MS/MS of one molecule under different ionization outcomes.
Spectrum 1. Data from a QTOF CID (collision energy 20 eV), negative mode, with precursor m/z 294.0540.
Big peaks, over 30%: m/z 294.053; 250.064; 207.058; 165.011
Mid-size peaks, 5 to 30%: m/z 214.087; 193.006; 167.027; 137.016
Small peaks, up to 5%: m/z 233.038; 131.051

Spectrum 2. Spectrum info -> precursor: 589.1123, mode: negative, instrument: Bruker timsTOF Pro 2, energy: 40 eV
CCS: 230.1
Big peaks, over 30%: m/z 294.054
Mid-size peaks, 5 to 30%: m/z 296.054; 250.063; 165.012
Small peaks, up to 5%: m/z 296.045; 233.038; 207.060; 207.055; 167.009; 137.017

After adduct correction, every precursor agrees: 295.0613 from 294.0540 as [M-H]-; 295.0598 from 589.1123 as [2M-H]-.
1. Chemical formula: C14H14ClNO4
2. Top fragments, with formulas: from the [M-H]- precursor, 250.064 C13H13ClNO2-, 193.006 C10H6ClO2-, 167.027 C9H8ClO-, 165.011 C9H6ClO-, 137.016 C8H6Cl-
3. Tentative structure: O=C(NC(C)(C)C(=O)O)c1oc2c(Cl)cccc2c1C
4. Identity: 2-[(7-chloro-3-methyl-1-benzofuran-2-yl)formamido]-2-methylpropanoic acid
